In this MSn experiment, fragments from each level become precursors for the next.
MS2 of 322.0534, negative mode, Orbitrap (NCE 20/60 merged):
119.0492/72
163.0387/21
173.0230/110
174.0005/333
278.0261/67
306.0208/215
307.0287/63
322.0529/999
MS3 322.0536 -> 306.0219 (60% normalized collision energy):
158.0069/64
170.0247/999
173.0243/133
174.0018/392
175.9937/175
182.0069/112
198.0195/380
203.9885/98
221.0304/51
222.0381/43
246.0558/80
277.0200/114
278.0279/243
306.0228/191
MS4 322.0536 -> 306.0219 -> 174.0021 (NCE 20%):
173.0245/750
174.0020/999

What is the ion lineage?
C18H12NO3S- -(CH4)-> C17H8NO3S-
adduct: [M-H]-
formula: C18H13NO3S
class: Organoheterocyclic compounds > Benzopyrans > 1-benzopyrans
smiles: CCc1cc2c(=O)c(-c3nc4ccccc4s3)coc2cc1O
